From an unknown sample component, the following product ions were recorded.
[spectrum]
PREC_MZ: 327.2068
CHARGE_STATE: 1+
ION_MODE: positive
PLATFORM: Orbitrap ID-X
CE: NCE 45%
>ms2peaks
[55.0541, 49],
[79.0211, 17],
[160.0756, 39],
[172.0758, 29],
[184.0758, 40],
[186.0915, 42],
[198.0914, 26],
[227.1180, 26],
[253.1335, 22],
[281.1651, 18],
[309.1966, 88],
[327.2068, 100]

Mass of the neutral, [M+H]+ basis: 327.2068 - 1.0073 = 326.1995 Da
Exam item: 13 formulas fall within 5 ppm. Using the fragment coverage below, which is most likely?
C11H28FN6O2P 0.0 ppm, 78%
C20H26N2O2 +0.3 ppm, 96%
C10H24F2N8O2 +1.5 ppm, 86%
C12H30N4O4S +2.3 ppm, 62%
C15H27ClN6 +2.9 ppm, 73%
Most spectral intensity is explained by C20H26N2O2; it sits at +0.3 ppm with RDBE 9.
Can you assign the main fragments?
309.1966 C20H25N2O+, loss of water (H2O)
198.0914 C13H12NO+, loss of C7H15NO
186.0915 C12H12NO+, loss of C8H15NO
184.0758 C12H10NO+, loss of C8H17NO
172.0758 C11H10NO+, loss of C9H17NO
160.0756 C10H10NO+, loss of C10H17NO
55.0541 C4H7+, loss of C16H20N2O2
Bond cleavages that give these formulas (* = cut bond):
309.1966 *C(c1ccnc2ccc(OC)cc12)C1CC2CCN1CC2CC
172.0758 *C(*)c1ccnc2ccc(OC)cc12
160.0756 *c1ccnc2ccc(OC)cc12
55.0541 *CC(*)CC
NP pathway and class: Alkaloids / Tryptophan alkaloids
Structure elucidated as CCC1CN2CCC1CC2C(O)c1ccnc2ccc(OC)cc12; its formula is C20H26N2O2.
